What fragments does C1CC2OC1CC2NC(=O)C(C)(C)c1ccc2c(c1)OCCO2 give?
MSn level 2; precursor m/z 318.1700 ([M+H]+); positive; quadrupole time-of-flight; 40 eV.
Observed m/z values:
# >30%
177.092 [C11H13O2+]
# 5-30%
154.123 [C9H16NO+]	149.060 [C9H9O2+]	79.054 [C6H7+]
# <5%
137.060 [C8H9O2+]	77.039 [C6H5+]	97.065 [C6H9O+]	182.118 [C10H16NO2+]
CCS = 177.2
